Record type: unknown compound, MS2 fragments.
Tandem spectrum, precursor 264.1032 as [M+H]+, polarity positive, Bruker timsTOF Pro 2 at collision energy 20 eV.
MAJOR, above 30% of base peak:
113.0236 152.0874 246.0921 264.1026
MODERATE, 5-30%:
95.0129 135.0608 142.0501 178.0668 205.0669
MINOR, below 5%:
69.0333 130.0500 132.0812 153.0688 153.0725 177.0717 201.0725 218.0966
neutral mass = 263.0958
fragments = 246.0921 C14H13FNO2+, 178.0668 C10H9FNO+, 152.0874 C9H11FN+, 135.0608 C9H8F+, 113.0236 C5H5O3+
neutral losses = H2O (water) to 246.0921
formula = C14H14FNO3
groups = carboxylic acid; amide; benzene ring; aryl fluoride
smiles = O=C(O)C1(C(=O)NC2CC2c2cccc(F)c2)CC1
